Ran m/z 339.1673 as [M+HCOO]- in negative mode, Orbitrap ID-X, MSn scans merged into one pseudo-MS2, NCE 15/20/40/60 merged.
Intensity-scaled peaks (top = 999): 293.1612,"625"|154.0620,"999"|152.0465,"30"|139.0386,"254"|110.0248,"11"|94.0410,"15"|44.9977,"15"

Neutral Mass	294.1692
Fragments	293.1612 C14H21N4O3-; 154.0620 C6H8N3O2-; 139.0386 C5H5N3O2-
Formula	C14H22N4O3
Groups	ester; methoxy; urea; pyrazole
Smiles	COC(=O)c1cc(NC(=O)NCC2(C(C)C)CC2)n(C)n1
